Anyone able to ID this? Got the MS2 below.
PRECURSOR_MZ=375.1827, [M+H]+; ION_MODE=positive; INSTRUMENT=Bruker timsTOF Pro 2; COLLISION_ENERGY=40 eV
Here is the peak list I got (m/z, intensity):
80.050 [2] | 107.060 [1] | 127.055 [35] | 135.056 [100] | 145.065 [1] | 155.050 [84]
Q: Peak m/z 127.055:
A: C10H7+
Q: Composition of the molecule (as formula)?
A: C22H22N4O2
Q: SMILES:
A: O=C(c1cnn2c1CCC2)N1CCN(C(=O)c2cccc3ccccc23)CC1
Q: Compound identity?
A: 1-(naphthalene-1-carbonyl)-4-{4H,5H,6H-pyrrolo[1,2-b]pyrazole-3-carbonyl}piperazine
